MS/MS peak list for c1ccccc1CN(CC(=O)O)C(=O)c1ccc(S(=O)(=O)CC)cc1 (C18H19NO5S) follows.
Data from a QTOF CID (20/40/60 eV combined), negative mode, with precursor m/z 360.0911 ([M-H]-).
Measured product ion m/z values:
# major
139.9939, 169.0331
# moderate
76.0325, 93.0025, 118.0663, 154.0094, 183.0484, 288.1076, 360.0928
# minor
148.0400, 211.0441, 316.1026
